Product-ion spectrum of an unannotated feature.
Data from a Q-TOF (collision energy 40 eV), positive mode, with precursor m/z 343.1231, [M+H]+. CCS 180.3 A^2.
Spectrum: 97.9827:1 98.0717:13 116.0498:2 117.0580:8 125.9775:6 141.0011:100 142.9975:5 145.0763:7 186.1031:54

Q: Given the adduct [M+H]+, what is the neutral mass? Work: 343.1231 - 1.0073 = 342.1158 Da.
Of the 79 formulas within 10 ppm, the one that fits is C17H18N4O2S (+2.3 ppm, RDBE 11).
Major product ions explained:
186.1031 C11H12N3+, loss of C6H7NO2S
141.0011 C6H5O2S+, loss of C11H14N4
117.0580 C8H7N+, loss of C9H12N3O2S
98.0717 C4H8N3+, loss of C13H11NO2S
Product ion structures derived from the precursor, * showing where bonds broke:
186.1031 *C(c1ccccc1)c1nnc(C)n1C
141.0011 *C(=O)c1sccc1OC
98.0717 *c1nnc(C)n1C
Record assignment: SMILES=COc1ccsc1C(=O)NC(c1ccccc1)c1nnc(C)n1C; formula=C17H18N4O2S
